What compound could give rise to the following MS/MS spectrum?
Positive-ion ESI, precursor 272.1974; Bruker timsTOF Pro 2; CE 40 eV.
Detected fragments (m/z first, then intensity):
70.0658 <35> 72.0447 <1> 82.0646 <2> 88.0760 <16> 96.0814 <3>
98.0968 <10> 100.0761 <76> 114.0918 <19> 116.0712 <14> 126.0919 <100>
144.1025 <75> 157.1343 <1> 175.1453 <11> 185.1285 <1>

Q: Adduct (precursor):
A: [M+H]+
Q: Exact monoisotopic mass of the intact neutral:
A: 271.1896
Q: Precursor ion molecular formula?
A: C13H26N3O3+
Q: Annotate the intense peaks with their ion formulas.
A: 144.1025 C7H14NO2+, 126.0919 C7H12NO+, 100.0761 C5H10NO+
Q: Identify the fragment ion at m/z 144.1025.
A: C7H14NO2+
Q: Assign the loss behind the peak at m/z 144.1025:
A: C6H12N2O
Q: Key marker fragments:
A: 100.0761 = methylene-morpholinium; 70.0658 = pyrrolinium (proline/pyrrolidine immonium)
Q: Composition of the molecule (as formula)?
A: C13H25N3O3
Q: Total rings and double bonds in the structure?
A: 3
Q: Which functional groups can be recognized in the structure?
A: amide, alcohol, secondary amine, tertiary amine, morpholine, pyrrolidine
Q: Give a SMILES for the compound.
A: CN(CC(O)CN1CCOCC1)C(=O)C1CCCN1
